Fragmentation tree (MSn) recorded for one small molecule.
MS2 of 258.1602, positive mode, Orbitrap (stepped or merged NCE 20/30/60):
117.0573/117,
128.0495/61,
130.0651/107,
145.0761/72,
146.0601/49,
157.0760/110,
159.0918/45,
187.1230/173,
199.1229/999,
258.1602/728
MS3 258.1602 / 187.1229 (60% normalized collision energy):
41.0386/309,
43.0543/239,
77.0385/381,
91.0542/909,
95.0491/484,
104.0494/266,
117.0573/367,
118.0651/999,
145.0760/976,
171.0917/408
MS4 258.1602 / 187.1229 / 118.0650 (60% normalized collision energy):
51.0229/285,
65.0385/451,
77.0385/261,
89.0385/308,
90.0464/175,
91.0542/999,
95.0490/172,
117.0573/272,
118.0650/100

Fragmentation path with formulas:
C15H20N3O+, minus C3H5NO gives C12H15N2+
ADDUCT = [M+H]+
FORMULA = C15H19N3O
SMILES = CC(=O)NCc1cn(-c2ccccc2)nc1C(C)C
